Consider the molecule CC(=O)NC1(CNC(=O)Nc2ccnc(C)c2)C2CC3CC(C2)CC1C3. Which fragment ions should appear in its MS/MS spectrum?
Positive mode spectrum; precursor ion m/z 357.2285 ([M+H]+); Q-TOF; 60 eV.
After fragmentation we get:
135.0559:100 C7H7N2O+
164.1439:36 C11H18N+
109.0767:14 C6H9N2+
119.0859:8 C9H11+
91.0546:6
147.1171:4 C11H15+
105.0701:4 C8H9+
119.0246:3 C6H3N2O+
206.1542:3 C13H20NO+
207.1520:2 C12H19N2O+
CCS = 193.4
